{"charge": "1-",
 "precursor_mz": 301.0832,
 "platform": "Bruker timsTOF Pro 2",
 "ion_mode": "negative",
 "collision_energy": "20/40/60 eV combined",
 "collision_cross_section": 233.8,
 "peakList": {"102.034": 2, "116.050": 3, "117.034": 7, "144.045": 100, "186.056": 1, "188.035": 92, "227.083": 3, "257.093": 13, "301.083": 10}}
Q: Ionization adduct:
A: [M-H]-
Q: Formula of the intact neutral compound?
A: C15H14N2O5
Q: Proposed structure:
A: O=C(O)C1COCCN1C(=O)c1coc(-c2ccccc2)n1
